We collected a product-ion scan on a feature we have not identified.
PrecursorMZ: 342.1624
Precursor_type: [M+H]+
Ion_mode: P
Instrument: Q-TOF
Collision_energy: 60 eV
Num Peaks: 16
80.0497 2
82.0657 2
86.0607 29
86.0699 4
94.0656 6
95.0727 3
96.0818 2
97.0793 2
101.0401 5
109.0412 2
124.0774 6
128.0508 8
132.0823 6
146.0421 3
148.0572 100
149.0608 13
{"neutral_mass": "341.1540", "formula": "C19H20FN3O2", "rdbe": "11", "smiles": "Cn1cccc1C1COCCN1C(=O)Cc1c[nH]c2cc(F)ccc12", "name": "2-(6-fluoro-1H-indol-3-yl)-1-[3-(1-methyl-1H-pyrrol-2-yl)morpholin-4-yl]ethan-1-one"}
